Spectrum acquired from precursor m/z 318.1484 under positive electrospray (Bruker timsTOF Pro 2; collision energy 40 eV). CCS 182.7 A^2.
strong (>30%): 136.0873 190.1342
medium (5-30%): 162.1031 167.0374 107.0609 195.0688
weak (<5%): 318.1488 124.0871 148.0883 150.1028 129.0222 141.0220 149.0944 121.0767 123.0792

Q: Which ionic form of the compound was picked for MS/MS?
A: [M+H]+
Q: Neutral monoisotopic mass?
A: 317.1407
Q: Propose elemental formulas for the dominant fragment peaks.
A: 190.1342 C11H16N3+, 167.0374 C8H8ClN2+, 162.1031 C9H12N3+, 136.0873 C7H10N3+, 107.0609 C6H7N2+
Q: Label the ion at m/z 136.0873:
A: C7H10N3+
Q: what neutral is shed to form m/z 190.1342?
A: C5H5ClN2
Q: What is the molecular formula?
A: C16H20ClN5
Q: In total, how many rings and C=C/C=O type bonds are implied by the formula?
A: 9
Q: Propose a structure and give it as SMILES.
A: Cc1cc(N2CCC(Nc3ncccc3Cl)CC2)nc(C)n1
Q: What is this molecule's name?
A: 3-chloro-N-[1-(2,6-dimethylpyrimidin-4-yl)piperidin-4-yl]pyridin-2-amine
